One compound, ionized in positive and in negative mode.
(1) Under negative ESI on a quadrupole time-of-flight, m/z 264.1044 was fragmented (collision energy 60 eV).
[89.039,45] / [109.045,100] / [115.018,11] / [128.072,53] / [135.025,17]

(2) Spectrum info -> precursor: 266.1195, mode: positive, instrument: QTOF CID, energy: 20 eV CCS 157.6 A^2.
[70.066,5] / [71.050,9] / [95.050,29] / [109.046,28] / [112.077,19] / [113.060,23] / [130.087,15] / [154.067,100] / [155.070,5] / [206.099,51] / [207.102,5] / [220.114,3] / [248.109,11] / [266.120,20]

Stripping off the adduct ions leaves 265.1117 from 264.1044 as [M-H]-; 265.1122 from 266.1195 as [M+H]+.
Formula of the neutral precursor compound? C14H16FNO3
Product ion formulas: from the [M-H]- precursor, 135.025 C8H4FO-, 128.072 C6H10NO2-, 115.018 C8H3O-, 109.045 C7H6F-, 89.039 C7H5-
Assigned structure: O=C(O)CC(NC(=O)Cc1cccc(F)c1)C1CC1
Name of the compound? 3-cyclopropyl-3-[2-(3-fluorophenyl)acetamido]propanoic acid
